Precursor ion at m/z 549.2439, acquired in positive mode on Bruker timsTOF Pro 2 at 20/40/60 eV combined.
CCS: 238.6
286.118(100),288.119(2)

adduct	[2M+Na]+
formula	C13H17N3O3
